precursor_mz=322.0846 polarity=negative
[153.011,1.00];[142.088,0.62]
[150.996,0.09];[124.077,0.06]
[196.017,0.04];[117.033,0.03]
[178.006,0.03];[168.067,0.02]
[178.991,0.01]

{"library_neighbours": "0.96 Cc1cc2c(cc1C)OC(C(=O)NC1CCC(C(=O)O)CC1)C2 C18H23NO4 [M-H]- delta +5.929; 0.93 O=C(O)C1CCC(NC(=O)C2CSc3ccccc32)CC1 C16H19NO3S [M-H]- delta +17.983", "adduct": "[M-H]-", "neutral_mass": "323.0924", "formula": "C16H18ClNO4", "groups": "carboxylic acid; amide; benzene ring; aryl chloride", "smiles": "O=C(O)C1CCC(NC(=O)C2Cc3cc(Cl)ccc3O2)CC1", "instrument": "Bruker timsTOF Pro 2", "collision_energy": "40 eV", "ccs": "187.8"}
